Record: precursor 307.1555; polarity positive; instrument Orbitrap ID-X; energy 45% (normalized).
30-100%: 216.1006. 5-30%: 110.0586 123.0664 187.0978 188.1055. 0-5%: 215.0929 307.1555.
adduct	[M+H]+
formula	C18H18N4O
rdbe	12
smiles	O(Cc1ccccc1)c1ccc(Cc2cnc(N)nc2N)cc1
name	5-[(4-Benzyloxy)benzyl]-2,4-diaminopyrimidine
